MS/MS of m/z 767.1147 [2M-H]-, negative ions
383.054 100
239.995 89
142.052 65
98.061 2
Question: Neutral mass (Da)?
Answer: 384.0603
Question: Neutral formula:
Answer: C13H15F3N2O6S
Question: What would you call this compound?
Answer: (2S)-2-{3-[4-(trifluoromethoxy)benzenesulfonamido]propanamido}propanoic acid
Question: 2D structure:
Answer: CC(NC(=O)CCNS(=O)(=O)c1ccc(OC(F)(F)F)cc1)C(=O)O
Question: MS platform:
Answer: Bruker timsTOF Pro 2
Question: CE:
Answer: stepped 20/40/60 eV
Question: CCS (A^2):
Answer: 247.1
